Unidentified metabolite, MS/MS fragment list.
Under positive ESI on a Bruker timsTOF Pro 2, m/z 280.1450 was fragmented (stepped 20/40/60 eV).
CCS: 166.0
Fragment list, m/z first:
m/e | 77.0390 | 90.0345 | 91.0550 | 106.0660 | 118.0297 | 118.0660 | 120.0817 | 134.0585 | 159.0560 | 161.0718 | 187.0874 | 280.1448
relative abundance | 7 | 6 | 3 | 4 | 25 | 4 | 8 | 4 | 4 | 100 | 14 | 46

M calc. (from [M+H]+): 280.1450 - 1.0073 = 279.1377 Da
15 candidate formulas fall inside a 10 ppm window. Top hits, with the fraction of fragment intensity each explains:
C9H19ClFN7 +1.0 ppm, 79%
C17H17N3O +2.0 ppm, 98%
C14H18FN3O2 -2.1 ppm, 98%
C7H15F2N9O +3.4 ppm, 80%
Candidate C17H17N3O preferred (+2.0 ppm, RDBE 11); candidates such as C14H18FN3O2 achieve the same coverage only with more heteroatom kinds.
Fragment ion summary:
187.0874 C11H11N2O+, loss of C6H7N
161.0718 C9H9N2O+, loss of C8H9N
159.0560 C9H7N2O+, loss of C8H11N
120.0817 C8H10N+, loss of C9H8N2O
118.0660 C8H8N+, loss of C9H10N2O
118.0297 C7H4NO+, loss of C10H14N2
106.0660 C7H8N+, loss of C10H10N2O
90.0345 C6H4N+, loss of C11H14N2O
77.0390 C6H5+, loss of C11H13N3O; phenyl
Annotation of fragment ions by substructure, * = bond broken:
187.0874 *CCN(CC*)c1nccc2occc12
118.0297 *c1nccc2occc12
90.0345 *N(*)c1ccccc1
77.0390 *c1ccccc1
The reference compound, c1ccc(N2CCN(c3nccc4occc34)CC2)cc1, has the formula C17H17N3O.
